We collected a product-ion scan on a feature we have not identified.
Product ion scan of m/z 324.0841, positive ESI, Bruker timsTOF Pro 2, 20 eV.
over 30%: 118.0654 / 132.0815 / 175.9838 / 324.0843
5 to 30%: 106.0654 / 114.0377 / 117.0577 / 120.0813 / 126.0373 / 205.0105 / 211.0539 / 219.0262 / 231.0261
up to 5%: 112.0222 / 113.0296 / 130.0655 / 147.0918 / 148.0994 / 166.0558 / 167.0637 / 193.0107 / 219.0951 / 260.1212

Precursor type [M+H]+; M(neutral) = 324.0841 - 1.0073 = 323.0768 Da.
formula_candidates=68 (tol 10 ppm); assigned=C14H17N3O2S2; error=+1.9 ppm; rdbe=8
Assigned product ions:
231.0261 C8H11N2O2S2+, loss of C6H7N
175.9838 C5H6NO2S2+, loss of C9H12N2
132.0815 C9H10N+, loss of C5H8N2O2S2
120.0813 C8H10N+, loss of C6H8N2O2S2
118.0654 C8H8N+, loss of C6H10N2O2S2
114.0377 C5H8NS+, loss of C9H10N2O2S
106.0654 C7H8N+, loss of C7H10N2O2S2
Give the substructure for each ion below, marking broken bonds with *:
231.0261 *C1CN(S(=O)(=O)c2sc(C)nc2C)C1
175.9838 *S(=O)(=O)c1sc(C)nc1C
132.0815 *CC(C*)Nc1ccccc1
114.0377 *c1sc(C)nc1C
The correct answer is 1-[(2,4-dimethyl-1,3-thiazol-5-yl)sulfonyl]-N-phenylazetidin-3-amine, C14H17N3O2S2, SMILES Cc1nc(C)c(S(=O)(=O)N2CC(Nc3ccccc3)C2)s1.
